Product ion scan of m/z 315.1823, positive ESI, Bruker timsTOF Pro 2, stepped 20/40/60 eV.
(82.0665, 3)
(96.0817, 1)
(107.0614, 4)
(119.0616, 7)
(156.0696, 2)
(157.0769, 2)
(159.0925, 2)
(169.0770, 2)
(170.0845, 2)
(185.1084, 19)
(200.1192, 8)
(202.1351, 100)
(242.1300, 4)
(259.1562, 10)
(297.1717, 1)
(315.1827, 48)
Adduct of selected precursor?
[M+H]+
Neutral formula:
C17H22N4O2
What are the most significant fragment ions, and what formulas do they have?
259.1562 C14H19N4O+; 202.1351 C12H16N3+; 200.1192 C12H14N3+; 185.1084 C12H13N2+; 119.0616 C7H7N2+
Output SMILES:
CCC(=O)NCC(=O)N1CCC(c2nc3ccccc3[nH]2)CC1
